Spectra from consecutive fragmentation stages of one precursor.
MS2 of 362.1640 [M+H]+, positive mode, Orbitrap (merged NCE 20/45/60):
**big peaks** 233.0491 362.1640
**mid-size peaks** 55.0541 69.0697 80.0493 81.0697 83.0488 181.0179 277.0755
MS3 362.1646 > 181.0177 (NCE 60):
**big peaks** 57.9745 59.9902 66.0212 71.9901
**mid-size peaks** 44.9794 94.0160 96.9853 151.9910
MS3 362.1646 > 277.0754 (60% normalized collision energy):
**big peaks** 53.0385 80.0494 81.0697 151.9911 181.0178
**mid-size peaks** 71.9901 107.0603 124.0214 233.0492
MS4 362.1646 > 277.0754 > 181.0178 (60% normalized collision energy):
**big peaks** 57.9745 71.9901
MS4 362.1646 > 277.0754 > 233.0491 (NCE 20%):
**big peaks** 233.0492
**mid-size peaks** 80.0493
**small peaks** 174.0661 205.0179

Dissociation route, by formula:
C17H24N5O2S+ -(C11H19NO)-> C6H5N4OS+
C17H24N5O2S+ -(C5H11N)-> C12H13N4O2S+ -(C6H8O)-> C6H5N4OS+
C17H24N5O2S+ -(C5H11N)-> C12H13N4O2S+ -(C2H4O)-> C10H9N4OS+
Question: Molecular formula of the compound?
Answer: C17H23N5O2S
Question: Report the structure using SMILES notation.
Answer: O=C(CC1CCN(c2nnc(-c3ccon3)s2)CC1)NC1CCCC1
